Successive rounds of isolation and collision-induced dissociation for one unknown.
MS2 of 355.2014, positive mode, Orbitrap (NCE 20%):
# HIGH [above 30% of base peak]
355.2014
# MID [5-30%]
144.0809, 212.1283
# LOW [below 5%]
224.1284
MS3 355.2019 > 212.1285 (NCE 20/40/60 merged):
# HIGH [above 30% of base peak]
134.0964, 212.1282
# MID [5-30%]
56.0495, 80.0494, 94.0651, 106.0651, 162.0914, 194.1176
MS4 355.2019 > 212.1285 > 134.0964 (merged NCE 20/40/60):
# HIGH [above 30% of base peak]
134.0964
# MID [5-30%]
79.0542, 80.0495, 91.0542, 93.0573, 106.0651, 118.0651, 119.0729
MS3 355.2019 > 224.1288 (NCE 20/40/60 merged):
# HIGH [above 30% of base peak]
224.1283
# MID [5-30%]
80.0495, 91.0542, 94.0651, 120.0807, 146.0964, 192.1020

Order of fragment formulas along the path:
C21H27N2O3+ -(C10H9N)-> C11H18NO3+ -(C2H6O3)-> C9H12N+
C21H27N2O3+ -(C9H9N)-> C12H18NO3+
adduct	[M+H]+
formula	C21H26N2O3
class	Yohimbine alkaloids
np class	Alkaloids / Tryptophan alkaloids / Yohimbine-like alkaloids
smiles	COC(=O)C1C(O)CCC2CN3CCc4c([nH]c5ccccc45)C3CC21
reported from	Catharanthus roseus, Rauvolfia serpentina, Uncaria callophylla and others
